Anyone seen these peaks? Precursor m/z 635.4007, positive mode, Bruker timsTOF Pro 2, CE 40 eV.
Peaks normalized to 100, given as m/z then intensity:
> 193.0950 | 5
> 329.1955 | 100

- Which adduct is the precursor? [2M+Na]+
- what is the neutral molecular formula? C16H26N4O2
- Can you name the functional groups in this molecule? amide; urea; pyridine
- Please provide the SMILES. CC(C)NC(=O)CC(C)NC(=O)N(C)C(C)c1cccnc1
